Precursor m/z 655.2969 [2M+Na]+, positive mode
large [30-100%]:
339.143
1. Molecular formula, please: C16H20N4O3
2. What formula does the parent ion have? C32H40N8NaO6+
3. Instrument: Bruker timsTOF Pro 2
4. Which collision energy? 20/40/60 eV combined
5. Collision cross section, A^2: 258.8
